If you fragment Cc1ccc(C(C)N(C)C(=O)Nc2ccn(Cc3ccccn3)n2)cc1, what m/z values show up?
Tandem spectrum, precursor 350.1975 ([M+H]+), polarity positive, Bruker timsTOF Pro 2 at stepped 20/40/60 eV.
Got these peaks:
# ABUNDANT (30-100%)
92.0498 [C6H6N+],119.0859 [C9H11+],201.0781 [C10H9N4O+],232.1201 [C11H14N5O+],350.1990 [C20H24N5O+]
# LESS ABUNDANT (5-30%)
91.0545 [C7H7+],103.0544 [C8H7+],117.0703 [C9H9+],319.1584 [C19H19N4O+]
# LOW ABUNDANCE (0-5%)
77.0381 [C6H5+],93.0696 [C7H9+],104.0618 [C8H8+],115.0555 [C9H7+],131.0611
Collision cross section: 184.5
